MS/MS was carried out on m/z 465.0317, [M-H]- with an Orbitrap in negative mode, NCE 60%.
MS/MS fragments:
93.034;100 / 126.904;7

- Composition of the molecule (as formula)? C19H19IN2O4
- What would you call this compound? phenyl 4-hydroxy-2-[(4-iodo-2-methylphenyl)carbamoyl]pyrrolidine-1-carboxylate
- Annotated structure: Cc1cc(I)ccc1NC(=O)C1CC(O)CN1C(=O)Oc1ccccc1
